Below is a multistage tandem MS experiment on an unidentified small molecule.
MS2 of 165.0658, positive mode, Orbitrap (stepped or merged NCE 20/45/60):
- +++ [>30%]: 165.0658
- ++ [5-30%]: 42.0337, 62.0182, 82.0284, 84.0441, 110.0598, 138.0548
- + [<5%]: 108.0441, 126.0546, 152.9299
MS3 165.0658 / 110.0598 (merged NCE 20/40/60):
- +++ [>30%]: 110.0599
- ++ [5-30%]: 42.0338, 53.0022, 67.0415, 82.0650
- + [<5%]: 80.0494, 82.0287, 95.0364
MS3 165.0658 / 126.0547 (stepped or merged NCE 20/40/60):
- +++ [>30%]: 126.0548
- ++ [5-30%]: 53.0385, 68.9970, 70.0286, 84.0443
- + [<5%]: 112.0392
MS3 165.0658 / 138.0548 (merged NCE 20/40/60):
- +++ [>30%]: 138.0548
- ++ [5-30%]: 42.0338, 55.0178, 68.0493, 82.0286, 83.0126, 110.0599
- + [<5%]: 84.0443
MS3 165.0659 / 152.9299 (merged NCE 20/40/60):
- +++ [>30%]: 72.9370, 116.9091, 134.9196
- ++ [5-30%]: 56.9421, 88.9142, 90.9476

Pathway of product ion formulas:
C8H9N2O2+, minus C2HNO gives C6H8NO+
C8H9N2O2+, minus C2HN gives C6H8NO2+
C8H9N2O2+, minus CHN gives C7H8NO2+
{"adduct": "[M+H]+", "formula": "C8H8N2O2", "smiles": "COc1ccn(C)c(=O)c1C#N", "name": "Ricinine"}
